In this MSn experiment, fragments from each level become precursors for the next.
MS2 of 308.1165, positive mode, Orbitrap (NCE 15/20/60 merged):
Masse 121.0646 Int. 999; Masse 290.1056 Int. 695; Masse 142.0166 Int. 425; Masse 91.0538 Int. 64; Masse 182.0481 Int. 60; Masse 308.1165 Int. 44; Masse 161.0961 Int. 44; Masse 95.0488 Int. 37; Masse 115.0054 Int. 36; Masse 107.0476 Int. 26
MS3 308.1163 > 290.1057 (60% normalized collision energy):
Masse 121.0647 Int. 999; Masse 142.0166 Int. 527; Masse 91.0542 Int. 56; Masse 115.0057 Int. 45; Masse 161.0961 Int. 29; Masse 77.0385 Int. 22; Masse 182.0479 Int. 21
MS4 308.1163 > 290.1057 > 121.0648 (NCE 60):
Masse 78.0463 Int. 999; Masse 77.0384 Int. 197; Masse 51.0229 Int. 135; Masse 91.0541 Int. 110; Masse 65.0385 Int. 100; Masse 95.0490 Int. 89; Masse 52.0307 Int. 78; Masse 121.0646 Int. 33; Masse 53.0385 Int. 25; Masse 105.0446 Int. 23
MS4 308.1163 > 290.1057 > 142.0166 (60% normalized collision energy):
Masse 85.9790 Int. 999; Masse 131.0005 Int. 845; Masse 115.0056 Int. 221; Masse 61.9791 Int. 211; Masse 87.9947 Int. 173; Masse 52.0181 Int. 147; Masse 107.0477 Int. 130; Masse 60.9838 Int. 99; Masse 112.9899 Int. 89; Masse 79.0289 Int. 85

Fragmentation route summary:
C15H19ClN3O2+ -(H2O)-> C15H17ClN3O+ -(C7H8ClN3)-> C8H9O+
C15H19ClN3O2+ -(H2O)-> C15H17ClN3O+ -(C10H12O)-> C5H5ClN3+
ADDUCT: [M+H]+
FORMULA: C15H18ClN3O2
SMILES: COc1ccc(CC(C)(O)CNc2ncc(Cl)cn2)cc1
